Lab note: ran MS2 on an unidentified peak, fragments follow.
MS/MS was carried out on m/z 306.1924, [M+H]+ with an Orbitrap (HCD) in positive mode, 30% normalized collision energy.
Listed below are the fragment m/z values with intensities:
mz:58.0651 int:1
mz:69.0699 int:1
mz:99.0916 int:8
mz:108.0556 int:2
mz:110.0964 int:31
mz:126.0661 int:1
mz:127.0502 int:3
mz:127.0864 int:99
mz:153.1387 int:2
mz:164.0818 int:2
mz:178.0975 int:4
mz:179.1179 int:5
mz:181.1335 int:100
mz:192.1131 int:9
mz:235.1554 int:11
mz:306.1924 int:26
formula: C15H23N5O2
smiles: CN1CCC(N2CCC(NC(=O)c3cn(C)cn3)CC2)C1=O
